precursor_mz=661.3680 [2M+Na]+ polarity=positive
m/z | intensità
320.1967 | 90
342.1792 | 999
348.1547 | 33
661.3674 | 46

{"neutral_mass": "319.1896", "formula": "C17H25N3O3", "fragments": "342.1792 C17H25N3NaO3+", "instrument": "Bruker timsTOF Pro 2", "collision_energy": "20 eV", "ccs": "241.8"}
